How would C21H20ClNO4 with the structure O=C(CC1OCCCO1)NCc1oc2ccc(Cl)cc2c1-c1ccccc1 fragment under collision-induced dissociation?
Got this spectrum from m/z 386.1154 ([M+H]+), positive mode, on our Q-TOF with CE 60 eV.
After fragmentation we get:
m/z 178.079  100 <C14H10+>; 205.066  15 <C15H9O+>; 206.073  12; 177.070  6 <C14H9+>; 213.047  5 <C14H10Cl+>; 176.063  4 <C14H8+>; 212.039  3 <C14H9Cl+>; 87.045  2 <C4H7O2+>.
Ion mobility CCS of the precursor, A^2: 196.0
